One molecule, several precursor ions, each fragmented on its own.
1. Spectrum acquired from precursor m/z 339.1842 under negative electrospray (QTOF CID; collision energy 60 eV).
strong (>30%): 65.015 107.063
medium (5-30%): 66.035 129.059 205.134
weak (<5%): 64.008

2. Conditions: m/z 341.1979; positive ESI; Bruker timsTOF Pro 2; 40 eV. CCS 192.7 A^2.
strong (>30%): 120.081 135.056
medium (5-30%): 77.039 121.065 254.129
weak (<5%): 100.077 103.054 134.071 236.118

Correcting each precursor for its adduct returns 340.1915 from 339.1842 as [M-H]-, 340.1906 from 341.1979 as [M+H]+.
Question: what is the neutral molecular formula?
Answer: C19H24N4O2
Question: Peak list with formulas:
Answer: from the [M+H]+ precursor, 254.129 C15H16N3O+, 135.056 C7H7N2O+, 120.081 C8H10N+, 77.039 C6H5+
Question: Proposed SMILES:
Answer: O=C(Nc1ccc(CCN2CCOCC2)cc1)c1cc(C2CC2)[nH]n1
Question: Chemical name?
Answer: 5-cyclopropyl-N-{4-[2-(morpholin-4-yl)ethyl]phenyl}-1H-pyrazole-3-carboxamide
